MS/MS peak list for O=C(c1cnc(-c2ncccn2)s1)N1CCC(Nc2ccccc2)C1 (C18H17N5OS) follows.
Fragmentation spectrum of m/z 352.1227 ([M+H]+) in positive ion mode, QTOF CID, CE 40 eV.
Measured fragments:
118.066, 7 (C8H8N+)
146.097, 3 (C10H12N+)
161.072, 4 (C9H9N2O+)
162.013, 47 (C7H4N3S+)
164.029, 16 (C7H6N3S+)
190.008, 100 (C8H4N3OS+)
207.035, 3 (C8H7N4OS+)
219.034, 22 (C9H7N4OS+)
231.034, 2 (C10H7N4OS+)
259.066, 6 (C12H11N4OS+)
352.124, 4 (C18H18N5OS+)
